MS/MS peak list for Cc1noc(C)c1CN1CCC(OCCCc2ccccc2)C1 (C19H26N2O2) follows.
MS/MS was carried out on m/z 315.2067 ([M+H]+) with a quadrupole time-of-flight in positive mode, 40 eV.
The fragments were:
- HIGH (> 30 %): 68.050,70.065,110.061
- MID (5–30 %): 91.054,206.155
CCS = 176.7
